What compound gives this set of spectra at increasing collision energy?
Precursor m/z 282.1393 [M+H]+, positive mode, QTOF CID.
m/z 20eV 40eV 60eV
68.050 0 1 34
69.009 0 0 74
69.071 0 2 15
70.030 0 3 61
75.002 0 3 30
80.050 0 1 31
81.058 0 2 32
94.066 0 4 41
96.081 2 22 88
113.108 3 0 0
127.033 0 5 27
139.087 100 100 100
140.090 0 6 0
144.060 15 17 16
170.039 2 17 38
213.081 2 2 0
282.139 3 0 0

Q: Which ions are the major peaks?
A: 170.039 C6H8N3OS+; 144.060 C5H10N3S+; 139.087 C7H11N2O+; 127.033 C5H7N2S+; 96.081 C6H10N+; 94.066 C6H8N+; 81.058 C5H7N+; 80.050 C5H6N+
Q: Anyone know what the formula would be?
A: C12H19N5OS
Q: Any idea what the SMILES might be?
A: CC(C)c1nnc(NC(=O)NCCN2CC=CC2)s1
